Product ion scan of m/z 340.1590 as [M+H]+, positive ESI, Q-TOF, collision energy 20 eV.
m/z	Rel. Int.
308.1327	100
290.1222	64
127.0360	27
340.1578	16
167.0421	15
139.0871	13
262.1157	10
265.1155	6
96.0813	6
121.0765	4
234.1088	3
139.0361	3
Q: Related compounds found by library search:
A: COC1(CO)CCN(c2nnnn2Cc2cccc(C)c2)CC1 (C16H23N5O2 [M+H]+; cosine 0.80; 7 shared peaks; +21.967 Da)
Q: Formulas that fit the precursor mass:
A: C14H24ClF2N3O2 (-2.3 ppm), C15H19F2N5O2 (+3.1 ppm), C9H21F4N5O4 (-3.7 ppm), C17H26ClN3S (-5.5 ppm), C18H18FN5O (+6.4 ppm); 39 CHNOPSFCl formulas within 10 ppm
Q: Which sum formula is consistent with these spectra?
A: C15H19F2N5O2
Q: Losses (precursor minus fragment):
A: CH4O (methanol) to 308.1327
Q: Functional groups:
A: alcohol, methoxy, benzene ring, piperidine, aryl fluoride
Q: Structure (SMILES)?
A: C1CN(c2nnnn2Cc2cc(F)ccc2F)CCC1(CO)OC
